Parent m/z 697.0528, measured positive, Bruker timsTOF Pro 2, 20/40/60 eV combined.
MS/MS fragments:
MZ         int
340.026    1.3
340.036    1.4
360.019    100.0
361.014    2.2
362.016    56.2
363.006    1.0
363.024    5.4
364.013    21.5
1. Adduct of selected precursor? [2M+Na]+
2. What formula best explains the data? C13H17Cl2NO3S
3. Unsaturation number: 5
